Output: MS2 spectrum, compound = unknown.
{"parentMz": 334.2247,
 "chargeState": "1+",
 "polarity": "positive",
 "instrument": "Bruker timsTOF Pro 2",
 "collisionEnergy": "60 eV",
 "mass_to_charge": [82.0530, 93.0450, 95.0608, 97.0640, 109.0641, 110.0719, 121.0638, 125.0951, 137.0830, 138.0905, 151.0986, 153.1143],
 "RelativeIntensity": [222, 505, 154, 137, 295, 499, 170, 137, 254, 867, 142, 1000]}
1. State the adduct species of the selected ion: [M+H]+
2. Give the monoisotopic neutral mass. 333.2165
3. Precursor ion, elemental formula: C17H28N5O2+
4. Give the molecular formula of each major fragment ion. 153.1143 C7H13N4+; 138.0905 C8H12NO+; 93.0450 C5H5N2+
5. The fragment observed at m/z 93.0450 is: C5H5N2+
6. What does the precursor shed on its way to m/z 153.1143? C10H15NO2
7. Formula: C17H27N5O2
8. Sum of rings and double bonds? 7
9. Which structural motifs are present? aniline nitrogen, urea
10. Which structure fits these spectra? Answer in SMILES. Cc1cc(NC(=O)NC(C2CC2)C2CCCCO2)c(N(C)C)nn1
11. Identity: 1-[cyclopropyl(oxan-2-yl)methyl]-3-[3-(dimethylamino)-6-methylpyridazin-4-yl]urea
